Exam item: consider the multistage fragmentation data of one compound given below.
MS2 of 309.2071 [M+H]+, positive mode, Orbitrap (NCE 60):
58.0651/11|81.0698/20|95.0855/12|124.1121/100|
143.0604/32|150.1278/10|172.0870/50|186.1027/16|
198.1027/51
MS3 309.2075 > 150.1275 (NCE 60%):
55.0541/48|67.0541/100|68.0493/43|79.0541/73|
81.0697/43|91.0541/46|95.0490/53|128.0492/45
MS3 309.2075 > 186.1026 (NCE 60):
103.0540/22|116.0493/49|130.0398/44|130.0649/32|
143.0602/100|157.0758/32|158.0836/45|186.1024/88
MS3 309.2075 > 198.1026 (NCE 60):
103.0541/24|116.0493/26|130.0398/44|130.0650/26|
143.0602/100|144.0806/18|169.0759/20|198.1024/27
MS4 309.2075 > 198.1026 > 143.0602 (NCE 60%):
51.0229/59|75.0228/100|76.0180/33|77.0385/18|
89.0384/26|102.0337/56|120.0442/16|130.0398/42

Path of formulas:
C19H25N4+ -(C9H9N3)-> C10H16N+
C19H25N4+ -(C8H13N)-> C11H12N3+
C19H25N4+ -(C7H13N)-> C12H12N3+ -(C3H5N)-> C9H7N2+
Formula: C19H24N4
Smiles: Cc1nnc(N2CC(N3CC4CCCC4C3)C2)c2ccccc12
